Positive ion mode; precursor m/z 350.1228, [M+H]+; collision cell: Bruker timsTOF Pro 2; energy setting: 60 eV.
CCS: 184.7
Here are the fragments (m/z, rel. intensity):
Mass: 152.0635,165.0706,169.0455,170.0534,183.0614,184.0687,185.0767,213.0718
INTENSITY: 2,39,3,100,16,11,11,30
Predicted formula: C18H20FNO3S
Please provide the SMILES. CCS(=O)(=O)CCNC(=O)c1ccc(-c2ccc(C)cc2)cc1F
